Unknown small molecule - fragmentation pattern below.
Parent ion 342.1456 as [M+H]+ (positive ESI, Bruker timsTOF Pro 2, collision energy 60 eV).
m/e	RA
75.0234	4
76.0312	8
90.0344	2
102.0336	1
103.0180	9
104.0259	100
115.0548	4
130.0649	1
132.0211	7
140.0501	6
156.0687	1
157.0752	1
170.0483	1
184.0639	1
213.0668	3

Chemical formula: C18H19N3O4
What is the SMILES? O=C(O)C1CCCN(C(=O)c2ccc(-c3nc(C4CC4)no3)cc2)C1
